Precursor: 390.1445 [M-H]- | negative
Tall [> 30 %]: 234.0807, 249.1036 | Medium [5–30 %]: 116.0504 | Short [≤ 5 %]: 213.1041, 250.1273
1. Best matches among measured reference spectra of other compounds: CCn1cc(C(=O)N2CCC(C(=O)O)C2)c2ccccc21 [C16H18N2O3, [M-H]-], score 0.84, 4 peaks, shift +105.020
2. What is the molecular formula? C22H21N3O4
3. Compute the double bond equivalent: 14
4. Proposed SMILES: COc1ccc(-c2nn(-c3ccccc3)cc2C(=O)N2CCC(C(=O)O)C2)cc1
5. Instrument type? Bruker timsTOF Pro 2
6. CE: 40 eV
7. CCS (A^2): 211.2
